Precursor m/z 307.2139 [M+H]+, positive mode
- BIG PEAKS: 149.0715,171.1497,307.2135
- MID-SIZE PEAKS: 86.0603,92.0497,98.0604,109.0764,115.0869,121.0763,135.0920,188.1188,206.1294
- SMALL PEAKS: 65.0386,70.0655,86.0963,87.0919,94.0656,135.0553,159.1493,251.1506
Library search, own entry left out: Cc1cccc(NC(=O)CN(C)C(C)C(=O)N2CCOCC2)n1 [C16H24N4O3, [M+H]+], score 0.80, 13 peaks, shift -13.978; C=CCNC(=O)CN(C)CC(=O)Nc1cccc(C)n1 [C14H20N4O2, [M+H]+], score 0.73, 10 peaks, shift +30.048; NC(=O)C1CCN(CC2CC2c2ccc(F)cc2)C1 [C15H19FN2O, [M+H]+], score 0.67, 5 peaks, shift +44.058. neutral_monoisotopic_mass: 306.2056. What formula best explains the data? C16H26N4O2. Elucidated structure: Cc1cccc(NC(=O)CN(C)C(C)C(=O)NC(C)(C)C)n1. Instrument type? Bruker timsTOF Pro 2. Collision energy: stepped 20/40/60 eV. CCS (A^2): 177.1.
